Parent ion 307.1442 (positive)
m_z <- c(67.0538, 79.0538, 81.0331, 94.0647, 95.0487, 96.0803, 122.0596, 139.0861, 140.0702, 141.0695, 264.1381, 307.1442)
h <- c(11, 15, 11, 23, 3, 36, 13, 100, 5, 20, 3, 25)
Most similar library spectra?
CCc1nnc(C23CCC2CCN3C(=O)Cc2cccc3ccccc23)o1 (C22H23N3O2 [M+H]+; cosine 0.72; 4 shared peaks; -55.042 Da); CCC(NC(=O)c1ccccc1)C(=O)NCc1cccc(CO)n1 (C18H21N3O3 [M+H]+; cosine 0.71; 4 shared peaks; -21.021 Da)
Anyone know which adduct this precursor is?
[M+H]+
Monoisotopic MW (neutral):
306.1368
Formulas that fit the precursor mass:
C19H18N2O2 (+0.3 ppm), C14H21F3N2S (-2.7 ppm), C13H24Cl2N4 (-2.9 ppm), C16H19FN2O3 (-3.4 ppm), C8H21ClF2N6O2 (-4.4 ppm); 17 CHNOPSFCl formulas within 5 ppm
Which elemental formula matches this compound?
C19H18N2O2
What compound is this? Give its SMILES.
C1CCCc2noc(NC(=O)Cc3cccc4ccccc34)c21
Which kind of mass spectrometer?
Orbitrap ID-X
Collision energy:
NCE 20/30/60 merged
